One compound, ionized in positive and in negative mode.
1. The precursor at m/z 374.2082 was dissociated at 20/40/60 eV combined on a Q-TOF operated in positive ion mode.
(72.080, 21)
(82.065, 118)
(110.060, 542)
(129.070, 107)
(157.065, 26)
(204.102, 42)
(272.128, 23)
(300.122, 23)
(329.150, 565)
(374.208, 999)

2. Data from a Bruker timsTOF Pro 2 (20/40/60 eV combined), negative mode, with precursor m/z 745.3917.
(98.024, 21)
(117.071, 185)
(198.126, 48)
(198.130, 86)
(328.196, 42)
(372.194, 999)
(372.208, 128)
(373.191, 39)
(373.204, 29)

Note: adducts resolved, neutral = 373.2009 from 374.2082 as [M+H]+; 373.1995 from 745.3917 as [2M-H]-.
- Formula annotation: C20H27N3O4
- Main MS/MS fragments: from the [2M-H]- precursor, 372.194 C20H26N3O4-, 198.130 C14H16N-, 198.126 C9H16N3O2-, 117.071 C9H9-
- SMILES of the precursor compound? CN(C)CCN1CC(C(=O)N2CC(C(=O)O)C(c3ccccc3)C2)CC1=O
